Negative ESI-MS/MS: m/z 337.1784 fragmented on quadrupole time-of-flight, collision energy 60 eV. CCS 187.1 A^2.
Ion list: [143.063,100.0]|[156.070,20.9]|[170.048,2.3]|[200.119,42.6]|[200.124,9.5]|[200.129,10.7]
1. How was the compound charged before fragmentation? [M-H]-
2. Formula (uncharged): C18H22N6O
3. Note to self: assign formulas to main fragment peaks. 156.070 C10H8N2-, 143.063 C9H7N2-
4. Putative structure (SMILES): C1CC(c2c[nH]c3ncccc23)CCN1C(=O)Nc1c(C)n[nH]c1C
